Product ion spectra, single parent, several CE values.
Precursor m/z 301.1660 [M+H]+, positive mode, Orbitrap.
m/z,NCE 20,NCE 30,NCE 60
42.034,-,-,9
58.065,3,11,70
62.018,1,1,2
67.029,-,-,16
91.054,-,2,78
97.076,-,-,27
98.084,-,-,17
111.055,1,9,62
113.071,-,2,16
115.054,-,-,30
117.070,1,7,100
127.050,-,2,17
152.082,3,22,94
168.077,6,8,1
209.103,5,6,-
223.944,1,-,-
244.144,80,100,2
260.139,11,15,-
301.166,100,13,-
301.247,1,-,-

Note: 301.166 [C16H21N4O2+] is the top peak at low CE, replaced by 117.070 [C9H9+] once the energy is high.
{"fragments": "260.139 C14H18N3O2+, 244.144 C14H18N3O+, 152.082 C7H10N3O+, 117.070 C9H9+, 115.054 C9H7+, 113.071 C5H9N2O+, 111.055 C5H7N2O+, 98.084 C5H10N2+", "formula": "C16H20N4O2", "smiles": "N1(C(=O)c2nonc2C)CCN(C)C(Cc2ccccc2)C1"}
